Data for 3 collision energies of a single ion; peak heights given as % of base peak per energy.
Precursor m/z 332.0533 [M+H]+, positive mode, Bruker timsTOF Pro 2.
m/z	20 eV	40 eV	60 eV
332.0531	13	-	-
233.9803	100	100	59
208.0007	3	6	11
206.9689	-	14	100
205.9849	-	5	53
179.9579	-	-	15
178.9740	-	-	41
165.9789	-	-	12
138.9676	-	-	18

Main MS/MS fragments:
233.9803 C9H4N3OS2+, 208.0007 C8H6N3S2+, 205.9849 C8H4N3S2+
Proposed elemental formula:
C15H13N3O2S2
What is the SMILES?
C=CC1OCCC1C(=O)Nc1nc2ccc3scnc3c2s1
